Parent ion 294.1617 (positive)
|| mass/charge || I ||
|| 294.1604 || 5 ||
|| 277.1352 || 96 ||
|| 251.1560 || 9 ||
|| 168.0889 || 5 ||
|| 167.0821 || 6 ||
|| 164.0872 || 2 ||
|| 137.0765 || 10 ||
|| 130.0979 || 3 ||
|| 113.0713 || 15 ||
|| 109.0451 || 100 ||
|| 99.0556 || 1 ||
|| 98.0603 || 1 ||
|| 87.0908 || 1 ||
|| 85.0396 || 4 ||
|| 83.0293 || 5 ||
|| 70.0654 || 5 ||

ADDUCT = [M+H]+
FORMULA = C15H20FN3O2
DIAGNOSTIC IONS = 109.0451 = fluorobenzyl, 70.0654 = pyrrolinium (proline/pyrrolidine immonium)
SMILES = C(=O)(NC1CCN(C(N)=O)C1)C(C)Cc1cccc(F)c1
NAME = 3-[3-(3-fluorophenyl)-2-methylpropanamido]pyrrolidine-1-carboxamide
INSTRUMENT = Bruker timsTOF Pro 2
COLLISION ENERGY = 20/40/60 eV combined
CCS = 160.2
